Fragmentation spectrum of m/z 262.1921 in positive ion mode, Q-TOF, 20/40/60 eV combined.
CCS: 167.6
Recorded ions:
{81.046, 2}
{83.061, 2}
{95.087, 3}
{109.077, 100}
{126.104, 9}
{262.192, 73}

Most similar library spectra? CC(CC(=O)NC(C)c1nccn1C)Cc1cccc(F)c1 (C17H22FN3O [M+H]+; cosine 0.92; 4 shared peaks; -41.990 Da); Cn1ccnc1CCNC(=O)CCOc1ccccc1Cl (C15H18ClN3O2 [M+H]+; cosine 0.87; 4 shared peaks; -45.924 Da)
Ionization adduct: [M+H]+
Possible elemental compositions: C12H24FN3O2 (-1.7 ppm), C15H23N3O (+2.7 ppm), C13H28NO2P (-3.6 ppm), C14H28ClNO (-4.3 ppm), C8H20FN9 (+8.6 ppm)
Q: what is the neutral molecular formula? C15H23N3O
Which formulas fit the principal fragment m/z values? 126.104 C6H12N3+; 109.077 C6H9N2+
How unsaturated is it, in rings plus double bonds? 6
Enter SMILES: c1cnc(C(C)NC(=O)CC2CC3CCC2C3)n1C
